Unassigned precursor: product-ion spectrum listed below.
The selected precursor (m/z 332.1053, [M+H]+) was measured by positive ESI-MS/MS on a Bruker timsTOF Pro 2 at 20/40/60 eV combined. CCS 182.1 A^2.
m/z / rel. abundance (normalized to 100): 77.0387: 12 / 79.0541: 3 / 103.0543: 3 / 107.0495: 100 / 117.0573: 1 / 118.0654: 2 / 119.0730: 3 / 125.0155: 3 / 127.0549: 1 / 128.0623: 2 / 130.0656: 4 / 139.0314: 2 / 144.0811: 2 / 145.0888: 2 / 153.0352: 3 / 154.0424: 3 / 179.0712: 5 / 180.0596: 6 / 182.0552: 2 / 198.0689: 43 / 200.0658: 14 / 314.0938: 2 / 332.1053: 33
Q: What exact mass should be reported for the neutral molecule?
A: 331.0975
Q: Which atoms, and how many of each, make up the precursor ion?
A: C18H19ClNO3+
Q: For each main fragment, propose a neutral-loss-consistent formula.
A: 198.0689 C10H13ClNO+; 180.0596 C10H11ClN+; 179.0712 C10H11O3+; 107.0495 C7H7O+; 77.0387 C6H5+
Q: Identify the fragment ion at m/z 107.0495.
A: C7H7O+
Q: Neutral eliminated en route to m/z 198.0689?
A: C8H6O2
Q: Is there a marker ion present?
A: 125.0155 = chlorobenzyl, 107.0495 = hydroxybenzyl, 77.0387 = phenyl
Q: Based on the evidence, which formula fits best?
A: C18H18ClNO3
Q: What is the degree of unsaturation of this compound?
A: 10
Q: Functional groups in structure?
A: amide; phenol; benzene ring; morpholine; aryl chloride
Q: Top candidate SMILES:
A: O=C(Cc1ccc(O)cc1)N1CCOC(c2cccc(Cl)c2)C1
